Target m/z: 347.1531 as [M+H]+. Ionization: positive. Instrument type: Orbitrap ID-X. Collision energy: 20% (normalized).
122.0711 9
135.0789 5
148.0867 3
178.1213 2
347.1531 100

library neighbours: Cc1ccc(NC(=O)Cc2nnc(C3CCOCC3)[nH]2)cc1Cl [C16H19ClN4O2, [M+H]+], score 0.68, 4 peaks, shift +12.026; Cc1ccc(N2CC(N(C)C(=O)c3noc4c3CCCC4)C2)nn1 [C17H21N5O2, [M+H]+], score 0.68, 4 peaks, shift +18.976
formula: C17H22N4O2S
fragments: 148.0867 C8H10N3+; 135.0789 C7H9N3+; 122.0711 C6H8N3+
smiles: Cc1ccc(N2CC(N(C)S(=O)(=O)CCc3ccccc3)C2)nn1
